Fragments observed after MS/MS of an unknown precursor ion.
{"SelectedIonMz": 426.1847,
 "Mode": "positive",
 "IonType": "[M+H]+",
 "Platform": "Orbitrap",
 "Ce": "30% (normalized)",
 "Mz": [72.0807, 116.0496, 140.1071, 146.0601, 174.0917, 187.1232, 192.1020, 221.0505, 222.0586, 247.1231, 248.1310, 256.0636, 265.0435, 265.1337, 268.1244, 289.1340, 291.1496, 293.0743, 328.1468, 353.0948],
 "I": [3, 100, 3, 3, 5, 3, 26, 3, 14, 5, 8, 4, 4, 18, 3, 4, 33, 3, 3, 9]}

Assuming [M+H]+, what neutral mass results? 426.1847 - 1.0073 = 425.1774 Da.
Even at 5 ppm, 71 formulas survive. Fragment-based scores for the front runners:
C23H27N3O3S +0.3 ppm, 95%
C13H25F2N9O3S +1.2 ppm, 96%
C17H28N7O2PS +2.7 ppm, 95%
Coverage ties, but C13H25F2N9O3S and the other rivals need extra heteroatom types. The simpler C23H27N3O3S is right (+0.3 ppm; RDBE 12).
Which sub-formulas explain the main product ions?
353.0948 C19H17N2O3S+, loss of C4H11N
293.0743 C17H13N2OS+, loss of C6H15NO2
265.0435 C15H9N2OS+, loss of C8H19NO2
222.0586 C11H12NO2S+, loss of C12H16N2O
174.0917 C11H12NO+, loss of C12H16N2O2S
116.0496 C8H6N+, loss of C15H22N2O3S
72.0807 C4H10N+, loss of C19H18N2O3S
Cleaved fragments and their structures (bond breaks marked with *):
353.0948 *CN(Cc1ccc(*)cc1)S(=O)(=O)c1ccc2c(c1)N(C(C)=O)CCC2
222.0586 *c1ccc(CN(CC(C)C)S(*)(=O)=O)cc1
174.0917 *c1ccc2c(c1)N(C(C)=O)CCC2
116.0496 *Cc1ccc(C#N)cc1
Record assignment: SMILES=CC(C)CN(Cc1ccc(C#N)cc1)S(=O)(=O)c1ccc2c(c1)N(C(C)=O)CCC2; formula=C23H27N3O3S
